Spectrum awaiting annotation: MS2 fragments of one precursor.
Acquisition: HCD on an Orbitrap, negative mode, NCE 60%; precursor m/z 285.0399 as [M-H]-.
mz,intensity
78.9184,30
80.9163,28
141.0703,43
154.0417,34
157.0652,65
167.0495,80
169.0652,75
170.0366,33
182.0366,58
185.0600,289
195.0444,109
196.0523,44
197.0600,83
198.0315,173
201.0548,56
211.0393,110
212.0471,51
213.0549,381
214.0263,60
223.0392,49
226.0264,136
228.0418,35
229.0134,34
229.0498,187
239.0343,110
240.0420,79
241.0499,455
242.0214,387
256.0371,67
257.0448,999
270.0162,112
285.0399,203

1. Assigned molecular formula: C15H10O6
2. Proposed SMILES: c1cc(O)c(O)c2c1C(=O)c1c(cc(O)c(C)c1O)C2=O
3. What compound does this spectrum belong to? 3-hydroxymorindone
